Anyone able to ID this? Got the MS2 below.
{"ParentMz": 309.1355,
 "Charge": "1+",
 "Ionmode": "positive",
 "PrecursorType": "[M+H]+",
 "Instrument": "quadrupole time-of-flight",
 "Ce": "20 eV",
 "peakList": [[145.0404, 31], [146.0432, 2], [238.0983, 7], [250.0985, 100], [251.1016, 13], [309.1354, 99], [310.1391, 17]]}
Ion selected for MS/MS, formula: C17H17N4O2+. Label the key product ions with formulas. 250.0985 C15H12N3O+, 238.0983 C14H12N3O+, 145.0404 C8H5N2O+. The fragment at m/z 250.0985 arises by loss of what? C2H5NO. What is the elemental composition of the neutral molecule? C17H16N4O2. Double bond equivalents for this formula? 12. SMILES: CC(=O)NCc1ccc(NC(=O)c2ccc3nccn3c2)cc1. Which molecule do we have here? N-[4-(acetamidomethyl)phenyl]imidazo[1,2-a]pyridine-6-carboxamide.
